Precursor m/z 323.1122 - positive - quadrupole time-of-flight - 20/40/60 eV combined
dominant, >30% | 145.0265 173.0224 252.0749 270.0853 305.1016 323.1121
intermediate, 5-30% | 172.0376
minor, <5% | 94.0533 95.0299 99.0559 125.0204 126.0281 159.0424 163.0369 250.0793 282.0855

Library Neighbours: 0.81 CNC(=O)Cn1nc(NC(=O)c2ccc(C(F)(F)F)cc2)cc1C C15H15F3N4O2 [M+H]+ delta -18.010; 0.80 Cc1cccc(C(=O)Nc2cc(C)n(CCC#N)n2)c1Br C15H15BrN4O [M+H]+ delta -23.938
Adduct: [M+H]+
Candidate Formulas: C15H13F3N4O (+2.4 ppm), C9H15F5N4O3 (-4.7 ppm), C10H14N10OS (-7.3 ppm), C10H22ClF2N2O3P (+7.6 ppm); 63 CHNOPSFCl formulas within 10 ppm
Formula: C15H13F3N4O
Fragments: 305.1016 C15H12F3N4+; 270.0853 C12H11F3N3O+; 252.0749 C12H9F3N3+; 173.0224 C8H4F3O+; 145.0265 C7H4F3+
Groups: amide, nitrile, benzene ring, pyrazole, trifluoromethyl
Smiles: Cc1cc(NC(=O)c2cccc(C(F)(F)F)c2)nn1CCC#N
